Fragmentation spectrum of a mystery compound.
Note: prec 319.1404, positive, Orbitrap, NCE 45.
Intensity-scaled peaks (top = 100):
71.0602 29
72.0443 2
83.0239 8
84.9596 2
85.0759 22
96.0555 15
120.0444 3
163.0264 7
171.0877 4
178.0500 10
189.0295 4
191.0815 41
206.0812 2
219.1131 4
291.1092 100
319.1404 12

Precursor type [M+H]+; M(neutral) = 319.1404 - 1.0073 = 318.1331 Da.
Tolerance 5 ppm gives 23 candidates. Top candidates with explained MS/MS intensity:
C15H24ClFN2S -0.5 ppm, 60%
C15H18N4O4 +1.0 ppm, 99%
C8H24ClN6O3P -1.5 ppm, 67%
C13H20F2N4OS +1.7 ppm, 80%
C9H19N8O3P +4.2 ppm, 41%
No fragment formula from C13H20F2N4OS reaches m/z 171.0877, yet C15H18N4O4 explains it as C6H11N4O2+.
Given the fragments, C15H18N4O4 is the most plausible formula (+1.0 ppm; RDBE 9).
Subformula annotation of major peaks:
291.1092 C13H15N4O4+, loss of ethylene (C2H4)
171.0877 C6H11N4O2+, loss of C9H8O2
Likely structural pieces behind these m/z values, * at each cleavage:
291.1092 *OC(=O)c1ccc(Oc2nc(OC)nc(N(C)C)n2)cc1
171.0877 *Oc1nc(OC)nc(N(C)C)n1
The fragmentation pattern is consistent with CCOC(=O)c1ccc(Oc2nc(OC)nc(N(C)C)n2)cc1, formula C15H18N4O4.
